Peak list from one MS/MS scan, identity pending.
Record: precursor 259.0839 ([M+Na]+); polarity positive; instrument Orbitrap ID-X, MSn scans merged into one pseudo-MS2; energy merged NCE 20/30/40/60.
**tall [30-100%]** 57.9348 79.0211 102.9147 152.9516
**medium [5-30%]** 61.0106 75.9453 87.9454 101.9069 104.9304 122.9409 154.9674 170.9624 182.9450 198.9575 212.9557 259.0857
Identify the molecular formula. C15H12N2O. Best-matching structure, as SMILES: O=C(Nc1ccc2[nH]ccc2c1)c1ccccc1. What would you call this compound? N-(1H-indol-5-yl)benzamide.
